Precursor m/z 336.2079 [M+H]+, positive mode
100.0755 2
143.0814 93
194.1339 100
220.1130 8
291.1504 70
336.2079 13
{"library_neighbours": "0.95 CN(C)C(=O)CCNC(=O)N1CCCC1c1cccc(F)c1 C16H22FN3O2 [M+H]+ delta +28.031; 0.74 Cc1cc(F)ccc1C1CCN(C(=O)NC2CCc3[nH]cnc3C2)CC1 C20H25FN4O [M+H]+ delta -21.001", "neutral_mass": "335.2009", "formula": "C18H26FN3O2", "precursor_ion": "C18H27FN3O2+", "smiles": "CN(C)C(=O)CCNC(=O)N1CCC(Cc2cccc(F)c2)CC1", "instrument": "Orbitrap ID-X", "collision_energy": "NCE 20%"}
